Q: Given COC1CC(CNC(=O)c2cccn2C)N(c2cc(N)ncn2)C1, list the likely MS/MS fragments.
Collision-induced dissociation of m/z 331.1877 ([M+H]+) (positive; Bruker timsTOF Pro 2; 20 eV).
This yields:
| m/z | rel. int. | ion |
|---|---|---|
| 108.045 | 8 | C6H6NO+ |
| 207.125 | 8 | C10H15N4O+ |
| 250.130 | 91 | C11H16N5O2+ |
| 299.162 | 2 | C15H19N6O+ |
| 331.188 | 100 | C16H23N6O2+ |
